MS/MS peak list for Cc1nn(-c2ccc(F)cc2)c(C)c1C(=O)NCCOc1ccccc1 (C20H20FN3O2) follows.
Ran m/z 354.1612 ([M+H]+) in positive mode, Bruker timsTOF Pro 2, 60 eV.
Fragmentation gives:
strong (>30%): 95.030 [C6H4F+] 135.048 136.056 148.056 162.072 174.063 189.083 [C11H10FN2+] 190.090 [C11H11FN2+] 203.099 217.078 [C12H10FN2O+]
medium (5-30%): 122.040 124.056
Collision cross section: 190.6
